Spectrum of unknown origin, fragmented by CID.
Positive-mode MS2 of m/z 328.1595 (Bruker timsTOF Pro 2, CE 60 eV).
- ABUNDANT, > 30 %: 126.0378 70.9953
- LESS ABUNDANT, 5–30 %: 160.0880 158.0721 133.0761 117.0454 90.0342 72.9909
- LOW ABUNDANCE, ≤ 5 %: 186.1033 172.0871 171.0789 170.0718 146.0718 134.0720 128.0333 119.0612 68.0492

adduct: [M+H]+
formula: C17H21N5S
smiles: c1(C)cc(C#N)cc(N2CCN(Cc3csc(CC)n3)CC2)n1
